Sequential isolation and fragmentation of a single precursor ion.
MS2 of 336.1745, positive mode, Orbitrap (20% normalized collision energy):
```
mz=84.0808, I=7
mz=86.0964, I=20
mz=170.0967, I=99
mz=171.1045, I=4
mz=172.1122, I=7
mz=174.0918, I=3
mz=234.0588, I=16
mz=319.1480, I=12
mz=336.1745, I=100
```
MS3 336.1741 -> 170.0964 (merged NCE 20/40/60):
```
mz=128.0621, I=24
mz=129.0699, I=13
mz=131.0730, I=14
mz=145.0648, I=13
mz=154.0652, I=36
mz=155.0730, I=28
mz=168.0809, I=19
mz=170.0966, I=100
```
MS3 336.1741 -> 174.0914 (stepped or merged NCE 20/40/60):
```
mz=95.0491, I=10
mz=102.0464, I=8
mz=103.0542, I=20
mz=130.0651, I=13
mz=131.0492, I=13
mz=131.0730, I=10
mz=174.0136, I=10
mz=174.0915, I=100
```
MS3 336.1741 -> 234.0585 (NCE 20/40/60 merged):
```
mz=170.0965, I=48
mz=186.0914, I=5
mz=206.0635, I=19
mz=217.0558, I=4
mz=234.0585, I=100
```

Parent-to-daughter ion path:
C17H26N3O2S+ -(C5H14N2O2S)-> C12H12N+
C17H26N3O2S+ -(C5H14N2)-> C12H12NO2S+
1. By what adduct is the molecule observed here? [M+H]+
2. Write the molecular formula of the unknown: C17H25N3O2S
3. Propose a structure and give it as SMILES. CN(C)c1cccc2c(S(=O)(=O)NCCCCCN)cccc12
4. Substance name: Dansylcadaverine
